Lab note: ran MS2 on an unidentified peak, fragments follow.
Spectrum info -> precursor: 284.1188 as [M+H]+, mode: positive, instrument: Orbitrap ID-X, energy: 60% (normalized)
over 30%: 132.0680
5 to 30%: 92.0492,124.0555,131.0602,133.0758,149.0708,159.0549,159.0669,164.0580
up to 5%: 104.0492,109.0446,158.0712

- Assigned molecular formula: C16H14FN3O
- Elucidated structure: Cc1ccc(F)cc1NC(=O)c1ccc2c(c1)ncn2C
